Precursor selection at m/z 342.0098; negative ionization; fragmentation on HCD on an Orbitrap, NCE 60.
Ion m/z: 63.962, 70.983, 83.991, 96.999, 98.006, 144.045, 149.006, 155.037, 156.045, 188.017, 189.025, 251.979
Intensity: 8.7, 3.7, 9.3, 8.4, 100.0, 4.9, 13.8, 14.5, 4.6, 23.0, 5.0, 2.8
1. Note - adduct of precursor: [M-H]-
2. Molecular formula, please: C13H13NO6S2
3. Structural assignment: COc1cc(S(=O)(=O)Nc2ccsc2)cc(C(=O)O)c1OC
